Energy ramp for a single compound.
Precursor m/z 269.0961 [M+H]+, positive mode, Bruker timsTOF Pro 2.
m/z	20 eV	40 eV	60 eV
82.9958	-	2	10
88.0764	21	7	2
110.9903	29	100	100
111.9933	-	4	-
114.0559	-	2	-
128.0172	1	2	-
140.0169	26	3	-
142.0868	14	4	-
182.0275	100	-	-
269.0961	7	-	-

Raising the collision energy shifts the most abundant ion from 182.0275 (C8H8NO2S+) to 110.9903 (C5H3OS+).
{"fragments": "182.0275 C8H8NO2S+, 142.0868 C7H12NO2+, 140.0169 C6H6NOS+, 110.9903 C5H3OS+, 88.0764 C4H10NO+", "formula": "C12H16N2O3S", "smiles": "C1CN(C(=O)CCNC(=O)c2cccs2)CCO1"}
